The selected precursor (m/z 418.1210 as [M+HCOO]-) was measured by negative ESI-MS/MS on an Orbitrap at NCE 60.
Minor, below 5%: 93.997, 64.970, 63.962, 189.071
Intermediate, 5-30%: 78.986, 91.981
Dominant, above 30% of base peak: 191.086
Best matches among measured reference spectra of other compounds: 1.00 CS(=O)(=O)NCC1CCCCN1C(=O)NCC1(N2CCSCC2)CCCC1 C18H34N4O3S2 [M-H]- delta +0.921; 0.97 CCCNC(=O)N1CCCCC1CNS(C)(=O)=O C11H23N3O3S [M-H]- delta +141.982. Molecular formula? C16H24ClN3O3S. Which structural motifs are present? sulfonamide; urea; benzene ring; piperidine; aryl chloride. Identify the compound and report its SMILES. CS(=O)(=O)NCC1CCCCN1C(=O)NCCc1ccc(Cl)cc1.
